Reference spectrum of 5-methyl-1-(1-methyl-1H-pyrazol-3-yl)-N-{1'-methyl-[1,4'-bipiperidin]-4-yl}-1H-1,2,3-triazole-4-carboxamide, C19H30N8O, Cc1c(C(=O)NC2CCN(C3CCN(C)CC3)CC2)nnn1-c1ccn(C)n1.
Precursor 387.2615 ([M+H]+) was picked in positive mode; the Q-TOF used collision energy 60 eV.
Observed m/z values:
strong (>30%): 98.0975 [C6H12N+]
medium (5-30%): 70.0666 [C4H8N+] 96.0816 [C6H10N+]
weak (<5%): 82.0664 [C5H8N+] 83.0743 [C5H9N+] 134.0727
Collision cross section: 202.3
